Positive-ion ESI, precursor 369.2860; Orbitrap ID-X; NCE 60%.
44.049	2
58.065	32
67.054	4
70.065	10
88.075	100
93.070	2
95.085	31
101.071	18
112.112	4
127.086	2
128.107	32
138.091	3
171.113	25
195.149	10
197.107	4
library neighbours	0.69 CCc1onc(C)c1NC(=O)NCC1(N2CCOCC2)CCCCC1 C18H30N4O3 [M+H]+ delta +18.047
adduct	[M+H]+
formula	C19H36N4O3
fragments	171.113 C8H15N2O2+; 128.107 C7H14NO+; 95.085 C7H11+; 88.075 C4H10NO+; 58.065 C3H8N+
smiles	CC(CNC(=O)NCC1(N2CCOCC2)CCCCC1)N1CCOCC1
